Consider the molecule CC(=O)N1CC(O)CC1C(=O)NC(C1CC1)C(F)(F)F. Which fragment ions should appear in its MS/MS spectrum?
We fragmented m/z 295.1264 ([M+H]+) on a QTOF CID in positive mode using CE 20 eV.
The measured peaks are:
86.060 : 0.27 (C4H8NO+)
128.071 : 1.00 (C6H10NO2+)
156.066 : 0.58 (C7H10NO3+)
253.116 : 0.05 (C10H16F3N2O2+)
